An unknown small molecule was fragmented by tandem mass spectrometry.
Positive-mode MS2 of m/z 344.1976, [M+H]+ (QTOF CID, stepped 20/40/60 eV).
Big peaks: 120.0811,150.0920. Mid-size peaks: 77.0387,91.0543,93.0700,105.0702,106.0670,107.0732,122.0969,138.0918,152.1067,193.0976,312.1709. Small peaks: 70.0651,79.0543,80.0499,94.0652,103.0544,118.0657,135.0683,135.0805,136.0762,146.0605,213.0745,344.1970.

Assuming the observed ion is [M+H]+, M is 344.1976 - 1.0073 = 343.1903 Da.
Of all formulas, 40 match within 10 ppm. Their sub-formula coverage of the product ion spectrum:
C12H25N9OS +0.1 ppm, 97%
C16H26FN3O4 -1.2 ppm, 99%
C19H25N3O3 +2.1 ppm, 97%
C12H22FN9O2 +6.6 ppm, 99%
C15H21N9O +10.0 ppm, 97%
Fragments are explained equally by C19H25N3O3 and C16H26FN3O4; identified formula C19H25N3O3 (+2.1 ppm, RDBE 9).
Reading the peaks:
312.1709 C18H22N3O2+, loss of methanol (CH4O)
150.0920 C9H12NO+, loss of C10H14N2O2
138.0918 C8H12NO+, loss of C11H14N2O2
122.0969 C8H12N+, loss of C11H14N2O3
120.0811 C8H10N+, loss of C11H16N2O3
107.0732 C7H9N+, loss of C12H17N2O3
106.0670 C7H8N+, loss of C12H18N2O3
105.0702 C8H9+, loss of C11H17N3O3
93.0700 C7H9+, loss of C12H17N3O3
Fragments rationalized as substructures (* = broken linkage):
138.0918 *c1c(C)cc(C)nc1OC
105.0702 *Cc1ccccc1C*
Answer: 1-[(2-methoxy-4,6-dimethylpyridin-3-yl)methyl]-3-{[2-(methoxymethyl)phenyl]methyl}urea; C19H25N3O3; COCc1ccccc1CNC(=O)NCc1c(C)cc(C)nc1OC
